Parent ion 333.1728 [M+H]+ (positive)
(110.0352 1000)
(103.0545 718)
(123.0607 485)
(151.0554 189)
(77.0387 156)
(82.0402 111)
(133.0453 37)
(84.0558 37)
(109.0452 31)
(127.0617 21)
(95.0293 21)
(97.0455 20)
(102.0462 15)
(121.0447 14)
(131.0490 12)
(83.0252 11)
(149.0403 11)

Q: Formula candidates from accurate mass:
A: C17H21FN4O2 (+2.0 ppm), C20H20N4O (+5.5 ppm), C10H26FN4O5P (+9.1 ppm); 40 CHNOPSFCl formulas within 10 ppm
Q: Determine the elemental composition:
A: C17H21FN4O2
Q: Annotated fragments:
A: 151.0554 C9H8FO+; 133.0453 C9H6F+; 123.0607 C8H8F+; 110.0352 C4H4N3O+; 103.0545 C8H7+; 84.0558 C3H6N3+; 82.0402 C3H4N3+; 77.0387 C6H5+
Q: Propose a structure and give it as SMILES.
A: CC(C)(C)n1cc(NC(=O)NC2CCOc3ccc(F)cc32)cn1
Q: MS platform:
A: Bruker timsTOF Pro 2
Q: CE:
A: 60 eV
Q: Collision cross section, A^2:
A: 186.9
